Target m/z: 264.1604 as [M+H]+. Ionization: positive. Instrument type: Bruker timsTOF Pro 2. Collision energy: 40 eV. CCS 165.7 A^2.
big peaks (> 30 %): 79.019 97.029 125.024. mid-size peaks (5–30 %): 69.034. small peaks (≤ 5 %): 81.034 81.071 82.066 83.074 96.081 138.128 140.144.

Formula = C15H21NO3
Groups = carboxylic acid, tertiary amine, piperidine, furan
Smiles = c1cc(C(=O)O)oc1CN1CCCC(CC=CC)C1
